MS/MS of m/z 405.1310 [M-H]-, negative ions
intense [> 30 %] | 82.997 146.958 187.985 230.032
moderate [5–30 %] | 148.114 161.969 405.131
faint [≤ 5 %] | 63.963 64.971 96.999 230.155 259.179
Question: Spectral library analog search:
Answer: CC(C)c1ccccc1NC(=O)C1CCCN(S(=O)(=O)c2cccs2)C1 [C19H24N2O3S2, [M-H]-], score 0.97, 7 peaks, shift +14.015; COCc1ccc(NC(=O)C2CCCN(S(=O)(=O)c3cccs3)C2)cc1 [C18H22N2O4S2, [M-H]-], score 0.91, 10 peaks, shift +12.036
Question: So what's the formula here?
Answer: C20H26N2O3S2
Question: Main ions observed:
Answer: 230.155 C15H20NO-; 230.032 C9H12NO2S2-; 187.985 C6H6NO2S2-; 161.969 C4H4NO2S2-; 148.114 C10H14N-; 146.958 C4H3O2S2-; 82.997 C4H3S-
Question: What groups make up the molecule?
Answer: amide, sulfonamide, benzene ring, piperidine, thiophene
Question: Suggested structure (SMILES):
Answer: CCC(C)c1ccccc1NC(=O)C1CCCN(S(=O)(=O)c2cccs2)C1
Question: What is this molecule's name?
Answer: N-[2-(butan-2-yl)phenyl]-1-(thiophene-2-sulfonyl)piperidine-3-carboxamide
Question: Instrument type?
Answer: Bruker timsTOF Pro 2
Question: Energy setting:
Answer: 40 eV
Question: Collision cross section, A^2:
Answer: 192.3
